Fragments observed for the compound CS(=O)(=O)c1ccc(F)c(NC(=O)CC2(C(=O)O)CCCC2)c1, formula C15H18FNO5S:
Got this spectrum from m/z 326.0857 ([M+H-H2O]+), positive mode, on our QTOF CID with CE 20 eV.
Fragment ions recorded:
# Ion m/z | Abund
83.0857 | 0.045
199.0921 | 0.059
216.0131 | 0.045
232.0436 | 0.089
256.0809 | 0.194
298.0911 | 1.000
326.0846 | 0.104
CCS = 176.5
